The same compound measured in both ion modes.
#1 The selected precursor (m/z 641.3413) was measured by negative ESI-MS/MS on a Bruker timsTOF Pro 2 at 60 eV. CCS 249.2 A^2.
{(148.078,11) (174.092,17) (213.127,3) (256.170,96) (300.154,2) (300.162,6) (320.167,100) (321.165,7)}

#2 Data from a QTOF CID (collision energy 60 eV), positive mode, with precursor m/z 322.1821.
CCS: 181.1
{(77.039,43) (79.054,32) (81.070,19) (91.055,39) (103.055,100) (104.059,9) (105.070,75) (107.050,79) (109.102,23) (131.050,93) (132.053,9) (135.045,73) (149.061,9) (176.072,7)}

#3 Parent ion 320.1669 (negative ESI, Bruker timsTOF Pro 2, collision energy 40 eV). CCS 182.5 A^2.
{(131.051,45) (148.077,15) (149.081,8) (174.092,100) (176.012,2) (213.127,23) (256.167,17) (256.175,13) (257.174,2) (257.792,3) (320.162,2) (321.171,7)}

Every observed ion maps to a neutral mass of 321.1743 from 641.3413 as [2M-H]-, 321.1748 from 322.1821 as [M+H]+, 321.1742 from 320.1669 as [M-H]-.
So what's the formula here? C18H24FNO3
Assign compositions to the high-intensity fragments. from the [2M-H]- precursor, 320.167 C18H23FNO3-; 256.170 C17H22NO-; 174.092 C11H12NO-
Output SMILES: CC(NC(=O)CCc1ccc(C(=O)O)cc1)C1CCC(F)CC1
